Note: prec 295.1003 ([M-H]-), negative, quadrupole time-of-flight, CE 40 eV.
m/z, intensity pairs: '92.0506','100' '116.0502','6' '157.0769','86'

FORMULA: C16H13FN4O
PRECURSOR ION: C16H12FN4O-
SMILES: Cc1cc(C(=O)Nc2ccc(F)nc2)nn1-c1ccccc1
